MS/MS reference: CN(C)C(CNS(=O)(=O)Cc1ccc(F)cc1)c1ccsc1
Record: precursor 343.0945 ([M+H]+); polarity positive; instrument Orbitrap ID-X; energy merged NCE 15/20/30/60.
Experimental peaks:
109.044 100 C7H6F+
343.094 41 C15H20FN2O2S2+
234.075 30
46.065 12 C2H8N+
298.037 3 C13H13FNO2S2+
205.048 2
